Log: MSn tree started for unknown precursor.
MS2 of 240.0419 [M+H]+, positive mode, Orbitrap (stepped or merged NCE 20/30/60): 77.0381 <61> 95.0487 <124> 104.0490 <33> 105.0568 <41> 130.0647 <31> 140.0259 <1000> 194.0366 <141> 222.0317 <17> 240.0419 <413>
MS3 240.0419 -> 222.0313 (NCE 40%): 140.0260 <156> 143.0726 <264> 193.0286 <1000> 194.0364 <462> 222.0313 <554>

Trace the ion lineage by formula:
C11H11ClNO3+ -(H2O)-> C11H9ClNO2+
1. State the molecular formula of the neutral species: C11H10ClNO3
2. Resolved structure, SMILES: O=C(O)C1CC(=O)N(c2ccccc2Cl)C1
